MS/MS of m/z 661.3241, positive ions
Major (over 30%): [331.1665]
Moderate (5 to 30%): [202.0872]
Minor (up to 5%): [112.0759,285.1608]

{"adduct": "[2M+H]+", "formula": "C18H22N2O4", "precursor_ion": "C36H45N4O8+", "fragments": "331.1665 C18H23N2O4+, 202.0872 C12H12NO2+", "smiles": "CC1(C(=O)O)CCN(C(=O)c2ccc(CN3CCCC3=O)cc2)C1", "instrument": "Bruker timsTOF Pro 2", "collision_energy": "40 eV", "ccs": "248.3"}
